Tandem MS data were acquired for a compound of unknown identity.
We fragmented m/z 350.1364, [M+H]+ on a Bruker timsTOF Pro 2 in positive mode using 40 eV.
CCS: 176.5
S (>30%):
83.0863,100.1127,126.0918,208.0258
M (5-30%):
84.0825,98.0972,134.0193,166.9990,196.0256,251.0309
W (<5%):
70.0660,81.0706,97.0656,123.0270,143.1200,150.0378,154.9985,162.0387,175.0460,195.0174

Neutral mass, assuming [M+H]+: 350.1364 - 1.0073 = 349.1291 Da.
With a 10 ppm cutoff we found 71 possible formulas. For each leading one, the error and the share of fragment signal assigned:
C17H15N7O2 +1.1 ppm, 67%
C9H16F5N7O2 +1.6 ppm, 73%
C13H20FN3O7 +1.7 ppm, 73%
C11H22F3N3O4S +2.3 ppm, 74%
C17H23N3OS2 +2.5 ppm, 81%
C17H23N3OS2 was retained as the molecular formula: +2.5 ppm, RDBE 8, best fragment agreement.
Annotated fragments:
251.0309 C11H11N2OS2+, loss of C6H13N
208.0258 C10H10NS2+, loss of C7H14N2O
126.0918 C7H12NO+, loss of C10H12N2S2
100.1127 C6H14N+, loss of C11H10N2OS2
98.0972 C6H12N+, loss of C11H12N2OS2
84.0825 C5H10N+, loss of C12H14N2OS2; tetrahydropyridinium (piperidine type)
83.0863 C6H11+, loss of C11H13N3OS2
Each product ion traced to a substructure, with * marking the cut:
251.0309 *C(=O)NCCc1ccc(-c2csc(C)n2)s1
208.0258 *CCc1ccc(-c2csc(C)n2)s1
126.0918 *C(=O)N1CCCC(C)C1
100.1127 *N1CCCC(C)C1
Formula C17H23N3OS2 - structure Cc1nc(-c2ccc(CCNC(=O)N3CCCC(C)C3)s2)cs1.
